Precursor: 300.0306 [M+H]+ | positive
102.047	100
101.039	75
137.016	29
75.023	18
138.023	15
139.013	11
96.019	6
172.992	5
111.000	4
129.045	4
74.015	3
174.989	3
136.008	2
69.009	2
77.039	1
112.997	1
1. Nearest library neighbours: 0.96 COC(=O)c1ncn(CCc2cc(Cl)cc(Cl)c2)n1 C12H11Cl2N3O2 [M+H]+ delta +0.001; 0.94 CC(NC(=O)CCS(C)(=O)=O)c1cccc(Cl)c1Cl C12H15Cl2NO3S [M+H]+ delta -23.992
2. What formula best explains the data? C12H11Cl2N3O2
3. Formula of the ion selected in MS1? C12H12Cl2N3O2+
4. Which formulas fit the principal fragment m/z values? 138.023 C8H7Cl+, 137.016 C8H6Cl+, 102.047 C8H6+, 101.039 C8H5+, 75.023 C6H3+
5. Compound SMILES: COC(=O)c1ncn(CCc2cccc(Cl)c2Cl)n1
6. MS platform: Bruker timsTOF Pro 2
7. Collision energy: 60 eV
8. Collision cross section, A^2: 161.4
